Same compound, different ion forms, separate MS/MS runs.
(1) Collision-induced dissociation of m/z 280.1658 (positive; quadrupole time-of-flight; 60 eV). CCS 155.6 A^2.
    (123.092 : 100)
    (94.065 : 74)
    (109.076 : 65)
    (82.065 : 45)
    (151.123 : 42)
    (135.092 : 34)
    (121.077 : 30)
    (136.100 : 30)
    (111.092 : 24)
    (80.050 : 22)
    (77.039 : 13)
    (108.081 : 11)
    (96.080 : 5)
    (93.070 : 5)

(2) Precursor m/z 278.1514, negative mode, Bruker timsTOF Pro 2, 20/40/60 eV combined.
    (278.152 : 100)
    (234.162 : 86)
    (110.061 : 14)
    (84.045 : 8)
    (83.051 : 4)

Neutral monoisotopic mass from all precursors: 279.1585 from 280.1658 as [M+H]+; 279.1587 from 278.1514 as [M-H]-.
Empirical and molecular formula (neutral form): C14H21N3O3
Fragmentation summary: from the [M+H]+ precursor, 151.123 C9H15N2+; 123.092 C7H11N2+; 109.076 C6H9N2+; 94.065 C6H8N+; 82.065 C5H8N+
Annotation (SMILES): Cc1nn(C)c(C)c1CC(C)NC(=O)C1CC1C(=O)O
